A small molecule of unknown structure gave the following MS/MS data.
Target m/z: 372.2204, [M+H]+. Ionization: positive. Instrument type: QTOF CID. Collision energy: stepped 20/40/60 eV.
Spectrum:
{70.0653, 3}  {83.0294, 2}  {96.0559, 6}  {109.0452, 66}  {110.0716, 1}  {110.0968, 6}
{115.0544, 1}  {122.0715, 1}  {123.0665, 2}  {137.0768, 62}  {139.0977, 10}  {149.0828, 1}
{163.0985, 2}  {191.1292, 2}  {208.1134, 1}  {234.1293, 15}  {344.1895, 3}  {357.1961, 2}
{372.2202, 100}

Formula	C20H26FN5O
Smiles	CN(Cc1nccc(N)n1)C1CCN(C(=O)C(C)(C)c2ccccc2F)C1
